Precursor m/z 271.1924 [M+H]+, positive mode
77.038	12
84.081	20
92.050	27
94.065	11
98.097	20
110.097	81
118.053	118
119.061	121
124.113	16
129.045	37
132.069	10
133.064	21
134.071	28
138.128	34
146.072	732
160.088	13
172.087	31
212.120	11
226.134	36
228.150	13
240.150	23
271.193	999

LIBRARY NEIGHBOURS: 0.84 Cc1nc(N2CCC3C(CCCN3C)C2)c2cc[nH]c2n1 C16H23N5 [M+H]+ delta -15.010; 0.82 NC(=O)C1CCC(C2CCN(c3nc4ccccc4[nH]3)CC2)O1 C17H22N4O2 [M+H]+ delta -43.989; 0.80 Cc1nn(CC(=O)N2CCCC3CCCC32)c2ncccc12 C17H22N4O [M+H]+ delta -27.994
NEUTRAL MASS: 270.1844
CANDIDATE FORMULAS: C13H23FN4O (-1.7 ppm), C16H22N4 (+2.5 ppm), C15H27ClN2 (-4.3 ppm), C13H26N4S (-10.0 ppm); 6 CHNOPSFCl formulas within 10 ppm
FORMULA: C16H22N4
SMILES: c12ccccc1[nH]c(N1CCC3C(CCCN3C)C1)n2
INSTRUMENT: Bruker timsTOF Pro 2
COLLISION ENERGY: 20/40/60 eV combined
CCS: 164.0
